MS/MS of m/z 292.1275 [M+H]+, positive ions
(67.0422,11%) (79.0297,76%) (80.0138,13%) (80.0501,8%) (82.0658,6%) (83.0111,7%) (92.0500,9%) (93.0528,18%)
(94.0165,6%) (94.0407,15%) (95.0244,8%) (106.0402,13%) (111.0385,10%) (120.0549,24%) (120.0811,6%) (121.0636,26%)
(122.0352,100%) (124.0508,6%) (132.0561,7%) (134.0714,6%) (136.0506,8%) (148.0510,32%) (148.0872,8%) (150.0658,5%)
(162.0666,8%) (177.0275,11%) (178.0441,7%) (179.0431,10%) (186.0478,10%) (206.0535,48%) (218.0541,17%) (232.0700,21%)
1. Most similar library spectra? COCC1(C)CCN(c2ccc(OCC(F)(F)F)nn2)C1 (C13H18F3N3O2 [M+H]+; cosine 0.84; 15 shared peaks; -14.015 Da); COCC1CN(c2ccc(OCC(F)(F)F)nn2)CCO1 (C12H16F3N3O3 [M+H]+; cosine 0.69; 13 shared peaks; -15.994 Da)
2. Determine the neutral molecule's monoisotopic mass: 291.1195
3. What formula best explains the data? C12H16F3N3O2
4. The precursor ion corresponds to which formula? C12H17F3N3O2+
5. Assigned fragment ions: 232.0700 C9H9F3N3O+, 218.0541 C8H7F3N3O+, 206.0535 C7H7F3N3O+, 148.0510 C7H6N3O+, 122.0352 C5H4N3O+, 120.0549 C6H6N3+, 106.0402 C5H4N3+, 67.0422 C4H5N+
6. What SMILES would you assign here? FC(F)(F)COc1ccc(N2CCC(OC)CC2)nn1
7. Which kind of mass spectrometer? Bruker timsTOF Pro 2
8. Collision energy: 60 eV
9. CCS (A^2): 164.8
